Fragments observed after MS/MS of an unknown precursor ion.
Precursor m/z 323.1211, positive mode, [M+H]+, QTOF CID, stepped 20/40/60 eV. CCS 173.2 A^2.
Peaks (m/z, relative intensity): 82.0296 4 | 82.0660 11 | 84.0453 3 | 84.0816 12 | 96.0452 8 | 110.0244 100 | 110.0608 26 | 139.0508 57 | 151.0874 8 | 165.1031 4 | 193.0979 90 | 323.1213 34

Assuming [M+H]+, what neutral mass results? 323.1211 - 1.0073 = 322.1138 Da.
Elemental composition C16H16F2N2O3 (+2.9 ppm, RDBE 9), picked from 61 formulas within 10 ppm.
Top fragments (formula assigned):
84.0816 C5H10N+, loss of C11H7F2NO3; tetrahydropyridinium (piperidine type)
84.0453 C4H6NO+, loss of C12H11F2NO2
82.0660 C5H8N+, loss of C11H9F2NO3
Fragments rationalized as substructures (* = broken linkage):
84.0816 *C1CCN(*)CC1
84.0453 *c1cc(C)on1
82.0660 *C1CCN(*)CC1
Match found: C16H16F2N2O3 / Cc1cc(C(=O)N2CCC(Oc3ccc(F)cc3F)CC2)no1
